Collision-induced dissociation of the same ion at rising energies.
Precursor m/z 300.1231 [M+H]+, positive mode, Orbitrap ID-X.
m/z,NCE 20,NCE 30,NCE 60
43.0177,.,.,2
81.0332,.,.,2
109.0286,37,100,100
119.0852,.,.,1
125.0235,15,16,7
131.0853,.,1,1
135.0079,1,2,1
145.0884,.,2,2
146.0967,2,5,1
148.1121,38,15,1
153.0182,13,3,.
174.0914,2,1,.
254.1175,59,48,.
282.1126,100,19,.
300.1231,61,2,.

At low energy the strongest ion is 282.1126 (C17H16NO3+), but at high energy 109.0286 (C6H5O2+) outgrows it.
- Fragment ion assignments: 282.1126 C17H16NO3+, 254.1175 C16H16NO2+, 153.0182 C7H5O4+, 148.1121 C10H14N+, 125.0235 C6H5O3+, 109.0286 C6H5O2+
- Which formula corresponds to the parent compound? C17H17NO4
- Deduced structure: c1cc(C(=O)N2CCc3ccccc3CC2)c(CC(=O)O)o1
